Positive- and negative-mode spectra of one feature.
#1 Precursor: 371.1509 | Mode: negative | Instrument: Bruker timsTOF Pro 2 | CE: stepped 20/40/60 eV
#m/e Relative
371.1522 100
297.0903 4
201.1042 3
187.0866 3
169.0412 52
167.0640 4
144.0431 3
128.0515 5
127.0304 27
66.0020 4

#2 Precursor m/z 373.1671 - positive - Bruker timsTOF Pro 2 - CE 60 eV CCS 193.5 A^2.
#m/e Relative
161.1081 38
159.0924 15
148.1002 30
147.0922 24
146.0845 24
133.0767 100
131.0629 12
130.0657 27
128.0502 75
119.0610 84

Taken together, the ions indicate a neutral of 372.1582 from 371.1509 as [M-H]-, 372.1598 from 373.1671 as [M+H]+.
Question: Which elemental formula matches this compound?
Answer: C22H20N4O2
Question: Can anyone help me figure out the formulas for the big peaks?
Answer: from the [M+H]+ precursor, 161.1081 C10H13N2+; 148.1002 C9H12N2+; 133.0767 C8H9N2+; 128.0502 C9H6N+; 119.0610 C7H7N2+
Question: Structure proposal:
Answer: CC(=O)N1CCCN(Cc2ncc(-c3ccc(C#N)cc3)o2)c2ccccc21
Question: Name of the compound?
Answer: 4-{2-[(5-acetyl-2,3,4,5-tetrahydro-1H-1,5-benzodiazepin-1-yl)methyl]-1,3-oxazol-5-yl}benzonitrile
